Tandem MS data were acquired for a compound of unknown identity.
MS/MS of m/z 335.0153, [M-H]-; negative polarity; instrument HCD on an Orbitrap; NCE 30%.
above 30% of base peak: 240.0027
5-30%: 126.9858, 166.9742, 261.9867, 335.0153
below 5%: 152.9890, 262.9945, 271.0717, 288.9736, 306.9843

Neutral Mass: 336.0238
Precursor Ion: C14H11N2O4S2-
Fragments: 306.9843 C12H7N2O4S2-, 262.9945 C11H7N2O2S2-, 261.9867 C11H6N2O2S2-, 240.0027 C9H8N2O2S2-, 166.9742 C6H3N2S2-
Neutral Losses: C2H4 (ethylene) to 306.9843
Formula: C14H12N2O4S2
Rdbe: 10
Groups: ester, amide, nitrile, thioether, furan, thiophene
Smiles: CCOC(=O)c1sc(NC(=O)c2ccco2)c(SC#N)c1C
